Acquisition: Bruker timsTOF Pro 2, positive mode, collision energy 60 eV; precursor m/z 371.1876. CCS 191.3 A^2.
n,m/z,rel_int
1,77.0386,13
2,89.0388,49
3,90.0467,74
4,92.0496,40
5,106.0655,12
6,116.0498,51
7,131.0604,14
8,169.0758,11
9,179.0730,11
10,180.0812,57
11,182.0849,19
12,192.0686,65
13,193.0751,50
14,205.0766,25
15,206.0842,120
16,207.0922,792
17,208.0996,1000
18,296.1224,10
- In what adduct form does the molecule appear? [M+H]+
- State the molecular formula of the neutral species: C23H22N4O
- Output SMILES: c1(CNc2cc(C(=O)NC)ccc2C)ccc(-n2cnc3ccccc32)cc1
- Name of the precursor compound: 3-({[4-(1H-1,3-benzodiazol-1-yl)phenyl]methyl}amino)-N,4-dimethylbenzamide
